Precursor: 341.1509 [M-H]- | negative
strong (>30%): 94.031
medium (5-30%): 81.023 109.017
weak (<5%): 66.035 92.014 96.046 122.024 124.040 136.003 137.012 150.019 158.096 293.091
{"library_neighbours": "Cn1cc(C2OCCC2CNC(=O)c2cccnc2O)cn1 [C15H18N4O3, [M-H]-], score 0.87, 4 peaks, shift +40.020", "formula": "C19H22N2O4", "groups": "amide; alcohol; methoxy; benzene ring; pyridine; piperidine", "smiles": "COc1cc(=O)[nH]cc1C(=O)N1CCCC(CO)(c2ccccc2)C1", "instrument": "Bruker timsTOF Pro 2", "collision_energy": "60 eV", "ccs": "188.0"}
